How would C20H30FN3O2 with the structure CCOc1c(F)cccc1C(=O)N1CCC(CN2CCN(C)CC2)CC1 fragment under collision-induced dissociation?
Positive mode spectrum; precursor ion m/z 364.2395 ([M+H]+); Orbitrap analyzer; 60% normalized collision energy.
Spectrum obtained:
167.0499 71 C9H8FO2+
149.0394 101 C9H6FO+
139.0550 592 C8H8FO+
139.0186 999 C7H4FO2+
119.0488 31 C8H7O+
111.0600 70 C7H8F+
109.0444 74 C7H6F+
98.0959 27 C6H12N+
91.0539 114 C7H7+
83.0288 44 C5H4F+
55.0176 24 C3H3O+
